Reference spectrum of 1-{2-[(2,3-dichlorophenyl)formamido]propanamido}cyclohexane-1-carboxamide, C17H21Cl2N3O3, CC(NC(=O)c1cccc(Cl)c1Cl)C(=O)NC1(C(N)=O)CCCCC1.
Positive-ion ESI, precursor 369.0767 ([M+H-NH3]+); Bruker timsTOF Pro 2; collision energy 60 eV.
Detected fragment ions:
peak_mz	Height
81.070	0.05
98.097	0.66
144.961	0.34
172.956	1.00
Ion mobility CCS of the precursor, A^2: 186.7
